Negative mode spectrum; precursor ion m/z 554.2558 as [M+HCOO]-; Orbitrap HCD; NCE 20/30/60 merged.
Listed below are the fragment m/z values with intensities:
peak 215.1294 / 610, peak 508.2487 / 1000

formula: C26H35N7O2S
class: Organoheterocyclic compounds > Diazinanes > Piperazines
smiles: Cc1cnc(Nc2ccc(N3CCN(C)CC3)cc2)nc1Nc1cccc(S(=O)(=O)NC(C)(C)C)c1
